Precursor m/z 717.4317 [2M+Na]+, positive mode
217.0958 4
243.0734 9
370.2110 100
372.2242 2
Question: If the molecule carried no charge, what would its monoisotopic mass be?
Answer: 347.2209
Question: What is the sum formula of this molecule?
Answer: C19H29N3O3
Question: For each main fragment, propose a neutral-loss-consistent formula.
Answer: 370.2110 C19H29N3NaO3+, 243.0734 C11H12N2NaO3+, 217.0958 C10H14N2NaO2+
Question: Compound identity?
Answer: 2-methoxy-N-{3-[({[(4-methylcyclohexyl)methyl]carbamoyl}amino)methyl]phenyl}acetamide
Question: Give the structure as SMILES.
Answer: COCC(=O)Nc1cccc(CNC(=O)NCC2CCC(C)CC2)c1
Question: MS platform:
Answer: Bruker timsTOF Pro 2
Question: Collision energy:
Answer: 60 eV
Question: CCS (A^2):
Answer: 270.0
